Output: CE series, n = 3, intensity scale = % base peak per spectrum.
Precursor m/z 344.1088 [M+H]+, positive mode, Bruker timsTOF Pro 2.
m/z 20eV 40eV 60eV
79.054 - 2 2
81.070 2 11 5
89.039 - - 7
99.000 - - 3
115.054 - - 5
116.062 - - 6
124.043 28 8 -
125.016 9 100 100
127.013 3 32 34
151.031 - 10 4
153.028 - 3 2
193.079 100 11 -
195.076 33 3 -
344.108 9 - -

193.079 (C12H14Cl+) is most intense at low collision energy but is overtaken by 125.016 (C7H6Cl+) at high collision energy.
Question: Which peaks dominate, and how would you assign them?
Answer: 193.079 C12H14Cl+; 125.016 C7H6Cl+; 124.043 C3H10NO2S+; 81.070 C6H9+
Question: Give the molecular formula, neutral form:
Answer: C16H22ClNO3S
Question: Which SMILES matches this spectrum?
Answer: CS(=O)(=O)CCNC(=O)C1(c2cccc(Cl)c2)CCCCC1
